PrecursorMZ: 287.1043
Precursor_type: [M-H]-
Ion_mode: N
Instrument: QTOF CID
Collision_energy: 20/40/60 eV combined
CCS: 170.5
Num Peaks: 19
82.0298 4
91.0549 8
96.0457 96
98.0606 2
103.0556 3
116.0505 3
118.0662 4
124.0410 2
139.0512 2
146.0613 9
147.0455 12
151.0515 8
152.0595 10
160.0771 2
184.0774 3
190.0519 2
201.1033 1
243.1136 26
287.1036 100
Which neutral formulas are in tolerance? C8H16N8O2S (-0.4 ppm), C15H16N2O4 (+2.0 ppm), C8H21FN4O2S2 (+9.0 ppm); 38 CHNOPSFCl formulas within 10 ppm
So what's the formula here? C15H16N2O4
In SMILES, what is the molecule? Cc1nc(C)c(C(=O)NC(Cc2ccccc2)C(=O)O)o1
